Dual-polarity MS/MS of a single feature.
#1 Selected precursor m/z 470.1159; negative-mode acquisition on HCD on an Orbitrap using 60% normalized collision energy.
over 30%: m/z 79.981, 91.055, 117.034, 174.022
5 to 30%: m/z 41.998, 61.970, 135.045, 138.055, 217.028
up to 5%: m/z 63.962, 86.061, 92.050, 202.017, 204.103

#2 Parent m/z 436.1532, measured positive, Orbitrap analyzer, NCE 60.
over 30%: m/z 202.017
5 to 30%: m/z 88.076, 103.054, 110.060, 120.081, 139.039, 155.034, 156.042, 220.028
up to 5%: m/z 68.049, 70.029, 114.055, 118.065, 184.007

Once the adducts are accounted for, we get 435.1465 from 470.1159 as [M+Cl]-; 435.1459 from 436.1532 as [M+H]+.
Question: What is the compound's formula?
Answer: C20H25N3O6S
Question: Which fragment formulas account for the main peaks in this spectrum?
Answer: from the [M+H]+ precursor, 202.017 C7H8NO4S+; 120.081 C8H10N+; 110.060 C6H8NO+; 103.054 C8H7+; 88.076 C4H10NO+
Question: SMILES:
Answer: Cc1oc(C)c(S(N)(=O)=O)c1C(=O)NCC(C(=O)N1CCOCC1)c1ccccc1
